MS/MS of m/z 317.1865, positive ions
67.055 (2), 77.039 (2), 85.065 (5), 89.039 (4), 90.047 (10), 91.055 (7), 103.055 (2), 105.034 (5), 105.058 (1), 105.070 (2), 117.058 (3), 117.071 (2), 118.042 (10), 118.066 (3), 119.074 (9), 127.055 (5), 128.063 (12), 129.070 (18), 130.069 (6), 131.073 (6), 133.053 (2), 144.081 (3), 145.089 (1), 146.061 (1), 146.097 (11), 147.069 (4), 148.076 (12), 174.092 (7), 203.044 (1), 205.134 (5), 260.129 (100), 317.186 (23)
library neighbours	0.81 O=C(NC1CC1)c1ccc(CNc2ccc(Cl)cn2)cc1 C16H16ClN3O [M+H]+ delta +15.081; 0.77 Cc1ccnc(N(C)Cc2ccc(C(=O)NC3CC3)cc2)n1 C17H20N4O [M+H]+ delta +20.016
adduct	[M+H]+
candidate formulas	C9H26FN6O3P (+1.3 ppm), C18H24N2O3 (+1.7 ppm), C15H28ClF3O (+3.6 ppm), C17H29ClO3 (-4.1 ppm); 24 CHNOPSFCl formulas within 10 ppm
formula	C18H24N2O3
fragments	260.129 C15H18NO3+, 148.076 C9H10NO+, 146.097 C10H12N+
name	N-{[4-(cyclopropylcarbamoyl)phenyl]methyl}-N-methyloxane-4-carboxamide
smiles	CN(Cc1ccc(C(=O)NC2CC2)cc1)C(=O)C1CCOCC1
instrument	Bruker timsTOF Pro 2
collision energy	stepped 20/40/60 eV
ccs	185.2
